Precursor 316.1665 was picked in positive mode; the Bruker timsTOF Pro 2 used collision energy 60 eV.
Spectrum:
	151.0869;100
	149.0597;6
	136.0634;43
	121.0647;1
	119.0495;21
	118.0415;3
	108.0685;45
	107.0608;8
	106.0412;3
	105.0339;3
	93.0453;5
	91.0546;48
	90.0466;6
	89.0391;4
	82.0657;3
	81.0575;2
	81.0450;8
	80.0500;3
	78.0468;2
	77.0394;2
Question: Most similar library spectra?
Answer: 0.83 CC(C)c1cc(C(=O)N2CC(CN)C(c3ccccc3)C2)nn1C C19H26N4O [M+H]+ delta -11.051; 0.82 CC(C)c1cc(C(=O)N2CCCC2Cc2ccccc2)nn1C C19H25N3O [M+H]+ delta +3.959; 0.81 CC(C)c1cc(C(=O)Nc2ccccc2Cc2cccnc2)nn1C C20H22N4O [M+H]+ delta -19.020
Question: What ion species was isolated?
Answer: [M+H]+
Question: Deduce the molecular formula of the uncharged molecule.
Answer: C17H21N3O3
Question: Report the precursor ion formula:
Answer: C17H22N3O3+
Question: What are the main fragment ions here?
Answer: 151.0869 C8H11N2O+, 149.0597 C9H9O2+, 136.0634 C7H8N2O+, 119.0495 C8H7O+, 108.0685 C6H8N2+, 107.0608 C6H7N2+, 91.0546 C7H7+, 81.0450 C4H5N2+
Question: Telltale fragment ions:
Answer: 105.0339 = benzoyl, 91.0546 = benzyl/tropylium
Question: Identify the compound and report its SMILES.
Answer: COC(=O)c1cccc(CNC(=O)c2cc(C(C)C)n(C)n2)c1
